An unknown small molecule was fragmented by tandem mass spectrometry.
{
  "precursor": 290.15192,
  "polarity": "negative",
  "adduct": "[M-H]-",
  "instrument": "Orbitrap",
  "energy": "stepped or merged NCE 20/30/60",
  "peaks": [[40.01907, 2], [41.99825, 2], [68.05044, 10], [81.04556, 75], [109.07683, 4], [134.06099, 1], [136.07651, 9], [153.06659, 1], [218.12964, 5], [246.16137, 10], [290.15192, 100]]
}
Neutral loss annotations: CO2 (carbon dioxide) to 246.16137
Formula: C15H21N3O3
Annotation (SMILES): CCn1nc(C)cc1C(=O)N1CCC2(CC1)CC2C(=O)O
